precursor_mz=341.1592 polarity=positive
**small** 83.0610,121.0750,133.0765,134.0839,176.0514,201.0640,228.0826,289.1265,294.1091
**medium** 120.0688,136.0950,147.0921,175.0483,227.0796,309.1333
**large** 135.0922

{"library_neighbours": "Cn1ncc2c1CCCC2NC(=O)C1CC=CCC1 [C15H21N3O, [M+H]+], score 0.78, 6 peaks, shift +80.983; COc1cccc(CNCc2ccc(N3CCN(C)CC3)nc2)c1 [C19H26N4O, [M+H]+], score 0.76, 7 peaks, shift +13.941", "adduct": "[M+H]+", "candidate_formulas": "C16H19F3N4O (+2.4 ppm), C15H24ClF3N2O (-2.9 ppm), C18H28O2S2 (-3.4 ppm), C15H23F3O5 (+6.4 ppm); 49 CHNOPSFCl formulas within 10 ppm", "formula": "C16H19F3N4O", "fragments": "227.0796 C11H10F3N2+; 175.0483 C7H6F3N2+; 135.0922 C8H11N2+", "groups": "methoxy, pyridine, piperidine, imidazole, trifluoromethyl", "smiles": "COC1(c2nccn2C)CCN(c2ccc(C(F)(F)F)cn2)CC1", "instrument": "Bruker timsTOF Pro 2", "collision_energy": "40 eV", "ccs": "172.0"}
